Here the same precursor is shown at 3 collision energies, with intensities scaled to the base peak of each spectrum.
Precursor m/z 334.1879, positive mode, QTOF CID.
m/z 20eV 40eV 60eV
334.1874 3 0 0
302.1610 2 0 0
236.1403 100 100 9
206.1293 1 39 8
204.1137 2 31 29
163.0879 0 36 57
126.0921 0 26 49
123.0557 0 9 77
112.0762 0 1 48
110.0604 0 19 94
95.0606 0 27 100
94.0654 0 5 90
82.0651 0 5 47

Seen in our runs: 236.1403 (C12H18N3O2+) tops the low-energy scan, 95.0606 (C5H7N2+) tops the high-energy scan.
Which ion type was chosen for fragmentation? [M+H]+
Main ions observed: 236.1403 C12H18N3O2+, 206.1293 C11H16N3O+, 204.1137 C11H14N3O+, 163.0879 C9H11N2O+, 126.0921 C7H12NO+, 123.0557 C6H7N2O+, 112.0762 C6H10NO+, 110.0604 C6H8NO+
What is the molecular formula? C16H23N5O3
What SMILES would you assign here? CCc1noc(CN2CCC(OC)(c3nc(C4CC4)no3)CC2)n1
